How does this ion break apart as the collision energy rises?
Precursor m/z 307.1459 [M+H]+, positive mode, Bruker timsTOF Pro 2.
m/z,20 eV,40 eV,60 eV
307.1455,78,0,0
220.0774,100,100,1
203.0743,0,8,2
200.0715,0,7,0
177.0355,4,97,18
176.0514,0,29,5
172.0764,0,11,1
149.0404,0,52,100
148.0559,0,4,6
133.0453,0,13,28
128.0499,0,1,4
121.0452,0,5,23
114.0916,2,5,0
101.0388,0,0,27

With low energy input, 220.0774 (C12H11FNO2+) is the prominent product ion; with high energy input, 149.0404 (C9H6FO+) is.
Major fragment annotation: 220.0774 C12H11FNO2+, 177.0355 C10H6FO2+, 176.0514 C10H7FNO+, 149.0404 C9H6FO+, 133.0453 C9H6F+, 121.0452 C8H6F+, 101.0388 C8H5+
Molecular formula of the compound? C16H19FN2O3
Tentative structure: C1Oc2ccc(F)cc2C=C1C(=O)NCCN1CCOCC1
